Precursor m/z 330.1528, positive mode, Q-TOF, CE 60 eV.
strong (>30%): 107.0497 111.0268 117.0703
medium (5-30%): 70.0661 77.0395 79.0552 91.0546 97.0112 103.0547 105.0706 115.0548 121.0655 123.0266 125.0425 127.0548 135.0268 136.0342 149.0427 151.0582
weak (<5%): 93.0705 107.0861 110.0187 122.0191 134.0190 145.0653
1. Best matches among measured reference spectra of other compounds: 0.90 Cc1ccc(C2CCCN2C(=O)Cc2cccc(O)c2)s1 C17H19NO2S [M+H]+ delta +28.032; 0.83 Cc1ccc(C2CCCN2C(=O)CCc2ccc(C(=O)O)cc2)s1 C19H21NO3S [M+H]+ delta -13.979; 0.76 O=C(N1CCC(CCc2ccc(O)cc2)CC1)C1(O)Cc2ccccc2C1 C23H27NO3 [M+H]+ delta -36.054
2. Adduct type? [M+H]+
3. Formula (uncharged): C19H23NO2S
4. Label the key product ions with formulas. 117.0703 C9H9+, 111.0268 C6H7S+, 107.0497 C7H7O+
5. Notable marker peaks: 107.0497 = hydroxybenzyl; 91.0546 = benzyl/tropylium; 77.0395 = phenyl; 70.0661 = pyrrolinium (proline/pyrrolidine immonium)
6. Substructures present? amide; phenol; benzene ring; pyrrolidine; thiophene
7. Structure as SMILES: Cc1ccc(C2CCCN2C(=O)CCCc2ccc(O)cc2)s1
8. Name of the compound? 4-(4-hydroxyphenyl)-1-[2-(5-methylthiophen-2-yl)pyrrolidin-1-yl]butan-1-one
